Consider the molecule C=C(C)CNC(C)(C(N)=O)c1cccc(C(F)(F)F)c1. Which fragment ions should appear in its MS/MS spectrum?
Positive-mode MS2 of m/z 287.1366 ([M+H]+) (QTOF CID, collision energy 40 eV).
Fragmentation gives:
MINOR (0-5%): 151.036	168.062 [C9H8F2N+]	159.042
INTERMEDIATE (5-30%): 171.042 [C9H6F3+]	196.057 [C10H8F2NO+]	242.116 [C13H15F3N+]
DOMINANT (30-100%): 188.068 [C9H9F3N+]
